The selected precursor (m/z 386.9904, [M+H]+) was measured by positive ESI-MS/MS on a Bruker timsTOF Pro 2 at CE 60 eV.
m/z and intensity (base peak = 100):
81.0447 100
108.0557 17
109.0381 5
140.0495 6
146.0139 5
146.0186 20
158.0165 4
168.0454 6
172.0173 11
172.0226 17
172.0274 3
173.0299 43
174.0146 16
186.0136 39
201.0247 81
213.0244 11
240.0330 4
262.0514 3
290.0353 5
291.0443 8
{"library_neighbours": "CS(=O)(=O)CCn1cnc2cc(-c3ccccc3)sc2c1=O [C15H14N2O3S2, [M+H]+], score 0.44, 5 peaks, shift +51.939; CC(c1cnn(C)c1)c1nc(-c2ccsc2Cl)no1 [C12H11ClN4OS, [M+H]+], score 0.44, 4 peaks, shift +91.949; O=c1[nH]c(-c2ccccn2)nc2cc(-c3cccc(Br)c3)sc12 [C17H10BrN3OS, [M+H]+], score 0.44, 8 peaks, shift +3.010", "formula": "C16H11BrN4OS", "precursor_ion": "C16H12BrN4OS+", "fragments": "291.0443 C16H9N3OS+; 213.0244 C10H5N4S+; 201.0247 C9H5N4S+; 81.0447 C4H5N2+", "smiles": "O=c1[nH]c(Cc2cnc[nH]2)nc2scc(-c3ccc(Br)cc3)c12"}
